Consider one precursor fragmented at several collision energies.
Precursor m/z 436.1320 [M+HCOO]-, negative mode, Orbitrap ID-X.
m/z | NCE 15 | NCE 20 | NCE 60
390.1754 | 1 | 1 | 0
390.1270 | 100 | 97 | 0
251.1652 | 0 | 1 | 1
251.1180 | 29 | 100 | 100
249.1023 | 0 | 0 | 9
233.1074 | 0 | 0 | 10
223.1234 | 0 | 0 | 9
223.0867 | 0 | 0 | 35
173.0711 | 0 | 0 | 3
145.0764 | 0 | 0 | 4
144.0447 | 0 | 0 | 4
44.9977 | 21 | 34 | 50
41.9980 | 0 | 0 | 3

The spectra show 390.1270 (C22H20N3O2S-) as the strongest signal at low energy, with 251.1180 (C16H15N2O-) taking its place at high energy.
- Annotate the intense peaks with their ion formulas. 390.1270 C22H20N3O2S-; 251.1180 C16H15N2O-; 223.0867 C14H11N2O-
- Assigned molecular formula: C22H21N3O2S
- Structure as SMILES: O=C(NCc1cccs1)Nc1ccc2c(c1)N(C(=O)c1ccccc1)CCC2
